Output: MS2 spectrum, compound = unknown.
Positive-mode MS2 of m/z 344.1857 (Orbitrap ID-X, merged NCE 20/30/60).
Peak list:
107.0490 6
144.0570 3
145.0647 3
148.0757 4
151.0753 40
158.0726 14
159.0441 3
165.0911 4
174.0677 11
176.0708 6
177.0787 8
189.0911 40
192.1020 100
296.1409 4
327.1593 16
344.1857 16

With [M+H]+ as the ion type, we get M = 344.1857 - 1.0073 = 343.1784.
Searched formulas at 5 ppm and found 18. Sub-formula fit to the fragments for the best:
C20H25NO4 +0.2 ppm, 100%
C13H25N7O2S -1.8 ppm, 99%
C14H26N5O3P +3.2 ppm, 91%
C13H22FN7O3 +4.7 ppm, 91%
Top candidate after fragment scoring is C20H25NO4 at +0.2 ppm with RDBE 9.
Sub-formulas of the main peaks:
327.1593 C20H23O4+, loss of ammonia (H3N)
192.1020 C11H14NO2+, loss of C9H12O2
189.0911 C12H13O2+, loss of C8H13NO2
158.0726 C11H10O+, loss of C9H16NO3
151.0753 C9H11O2+, loss of C11H15NO2
Class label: Isoquinolines and derivatives / Benzylisoquinolines
Our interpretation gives Tetrahydropapaverine (C20H25NO4): COc1ccc(CC2NCCc3cc(OC)c(OC)cc32)cc1OC
